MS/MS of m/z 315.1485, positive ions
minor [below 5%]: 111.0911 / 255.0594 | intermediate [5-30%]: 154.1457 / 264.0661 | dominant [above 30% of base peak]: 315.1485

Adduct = [M+H-H2O]+
Formula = C13H24N4O4S
Fragments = 154.1457 C9H18N2+; 111.0911 C6H11N2+
Groups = alcohol, tertiary amine, sulfonamide, piperazine
Smiles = Cc1onc(N)c1S(=O)(=O)N1CCN(CC(C)(C)O)C(C)C1
Instrument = Orbitrap ID-X
Collision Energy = 20% (normalized)
